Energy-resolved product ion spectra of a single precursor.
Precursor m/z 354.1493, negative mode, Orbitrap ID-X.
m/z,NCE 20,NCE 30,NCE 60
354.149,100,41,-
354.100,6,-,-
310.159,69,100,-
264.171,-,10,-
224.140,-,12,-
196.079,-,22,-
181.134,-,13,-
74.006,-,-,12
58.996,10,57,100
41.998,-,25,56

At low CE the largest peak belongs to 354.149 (C16H24N3O4S-); by high CE, 58.996 (C2H3S-) is largest.
Name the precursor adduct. [M-H]-. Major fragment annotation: 310.159 C15H24N3O2S-, 264.171 C14H22N3O2-, 224.140 C11H18N3O2-, 196.079 C10H14NOS-, 181.134 C10H17N2O-, 74.006 C2H4NS-, 58.996 C2H3S-, 41.998 CNO-. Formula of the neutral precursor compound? C16H25N3O4S. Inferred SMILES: C1(C(=O)NC2CSC(C(=O)O)C2)CCN(C(=O)N2CCCC2)CC1.
